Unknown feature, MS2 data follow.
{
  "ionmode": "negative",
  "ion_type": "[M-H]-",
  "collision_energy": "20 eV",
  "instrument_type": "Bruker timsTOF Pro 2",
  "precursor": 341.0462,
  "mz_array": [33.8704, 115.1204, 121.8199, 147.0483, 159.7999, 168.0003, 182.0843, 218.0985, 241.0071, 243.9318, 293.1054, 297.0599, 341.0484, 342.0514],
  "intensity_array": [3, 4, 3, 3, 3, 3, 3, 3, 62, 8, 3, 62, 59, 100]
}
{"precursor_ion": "C15H15Cl2N2O3-", "neutral_losses": "CO2 (carbon dioxide) to 297.0599", "formula": "C15H16Cl2N2O3", "groups": "carboxylic acid, tertiary amine, benzene ring, aryl chloride", "smiles": "CCCN(CC(=O)O)Cc1coc(-c2cc(Cl)cc(Cl)c2)n1"}
